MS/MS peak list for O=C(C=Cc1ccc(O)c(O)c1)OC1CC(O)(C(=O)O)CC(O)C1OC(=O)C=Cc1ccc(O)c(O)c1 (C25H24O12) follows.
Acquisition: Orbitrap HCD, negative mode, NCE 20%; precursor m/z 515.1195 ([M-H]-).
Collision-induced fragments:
|m/z|relative abundance %|
|---:|---:|
|173.045|11|
|179.034|9|
|203.033|5|
|353.085|100|
